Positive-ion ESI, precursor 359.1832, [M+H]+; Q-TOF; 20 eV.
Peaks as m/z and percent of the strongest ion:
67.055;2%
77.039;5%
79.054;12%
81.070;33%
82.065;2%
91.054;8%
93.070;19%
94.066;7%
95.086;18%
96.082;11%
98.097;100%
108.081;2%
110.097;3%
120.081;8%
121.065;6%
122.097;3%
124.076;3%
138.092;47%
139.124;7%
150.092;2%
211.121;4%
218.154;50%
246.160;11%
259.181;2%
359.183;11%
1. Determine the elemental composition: C17H22N6O3
2. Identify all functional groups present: carboxylic acid, amide, alkyne
3. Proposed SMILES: O=C(O)c1cn(C2CCCCC2NC(=O)CCC2(CCC#C)N=N2)nn1
